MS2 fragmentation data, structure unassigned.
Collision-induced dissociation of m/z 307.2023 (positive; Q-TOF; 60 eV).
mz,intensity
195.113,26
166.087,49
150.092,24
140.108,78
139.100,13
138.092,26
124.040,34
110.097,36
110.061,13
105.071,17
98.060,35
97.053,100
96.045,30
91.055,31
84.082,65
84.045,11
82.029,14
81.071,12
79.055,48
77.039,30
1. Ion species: [M+H]+
2. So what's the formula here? C17H26N2O3
3. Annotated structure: Cc1nc(CC(C)C)oc1C(=O)N1CCC(O)C12CCCC2
